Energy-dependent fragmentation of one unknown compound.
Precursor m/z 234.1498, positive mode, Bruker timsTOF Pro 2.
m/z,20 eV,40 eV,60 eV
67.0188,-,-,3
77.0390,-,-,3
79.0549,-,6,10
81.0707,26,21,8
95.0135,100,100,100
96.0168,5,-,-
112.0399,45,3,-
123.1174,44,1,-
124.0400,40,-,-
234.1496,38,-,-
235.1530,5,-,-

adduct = [M+H-H2O]+
formula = C14H21NO3
smiles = CC(O)(CNC(=O)c1ccoc1)C1CCCCC1
